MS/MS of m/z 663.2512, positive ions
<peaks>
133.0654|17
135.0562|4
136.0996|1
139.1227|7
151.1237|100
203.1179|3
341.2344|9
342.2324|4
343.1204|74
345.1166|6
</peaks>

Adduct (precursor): [2M+Na]+. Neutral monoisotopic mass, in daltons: 320.1307. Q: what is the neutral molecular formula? C15H20N4O2S. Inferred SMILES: O=C(NCC1CC1)C1CSCN1C(=O)c1cc(C2CC2)[nH]n1. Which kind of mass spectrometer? Bruker timsTOF Pro 2. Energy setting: 60 eV. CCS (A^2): 256.2.
